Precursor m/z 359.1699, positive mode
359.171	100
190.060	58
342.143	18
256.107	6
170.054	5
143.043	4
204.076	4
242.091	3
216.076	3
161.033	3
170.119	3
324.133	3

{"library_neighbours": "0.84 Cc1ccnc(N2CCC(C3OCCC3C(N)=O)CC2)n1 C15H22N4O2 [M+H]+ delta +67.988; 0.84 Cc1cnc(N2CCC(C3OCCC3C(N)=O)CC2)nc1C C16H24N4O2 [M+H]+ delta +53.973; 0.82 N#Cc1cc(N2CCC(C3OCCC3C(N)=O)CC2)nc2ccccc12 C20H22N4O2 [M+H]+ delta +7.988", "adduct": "[M+H]+", "formula": "C16H21F3N4O2", "precursor_ion": "C16H22F3N4O2+", "fragments": "342.143 C16H19F3N3O2+, 256.107 C12H13F3N3+, 242.091 C11H11F3N3+, 190.060 C7H7F3N3+", "smiles": "Cc1cc(C(F)(F)F)nc(N2CCC(C3OCCC3C(N)=O)CC2)n1", "instrument": "Bruker timsTOF Pro 2", "collision_energy": "20/40/60 eV combined", "ccs": "175.2"}
